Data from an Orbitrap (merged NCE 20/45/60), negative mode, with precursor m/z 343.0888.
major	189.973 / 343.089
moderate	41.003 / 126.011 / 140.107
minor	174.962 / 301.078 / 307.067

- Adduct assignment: [M-H]-
- Exact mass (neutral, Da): 344.0961
- What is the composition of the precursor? C15H20ClN2O3S-
- Can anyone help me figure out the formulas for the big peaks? 189.973 C6H5ClNO2S-; 174.962 C6H4ClO2S-; 140.107 C8H14NO-; 41.003 C2HO-
- Propose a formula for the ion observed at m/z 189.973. C6H5ClNO2S-
- Neutral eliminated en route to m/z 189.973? C9H15NO
- What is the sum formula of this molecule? C15H21ClN2O3S
- Unsaturation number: 6
- functional_groups: amide, sulfonamide, benzene ring, piperidine, aryl chloride
- SMILES: CC1CCN(C(=O)CCNS(=O)(=O)c2ccc(Cl)cc2)CC1
